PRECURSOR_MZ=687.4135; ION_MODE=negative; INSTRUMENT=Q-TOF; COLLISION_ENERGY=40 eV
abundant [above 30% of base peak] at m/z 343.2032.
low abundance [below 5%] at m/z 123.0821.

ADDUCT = [2M-H]-
FORMULA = C20H28N2O3
FRAGMENTS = 343.2032 C20H27N2O3-
NAME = 4-{[4-(2-cyclohexylacetyl)piperazin-1-yl]methyl}benzoic acid
SMILES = O=C(O)c1ccc(CN2CCN(C(=O)CC3CCCCC3)CC2)cc1
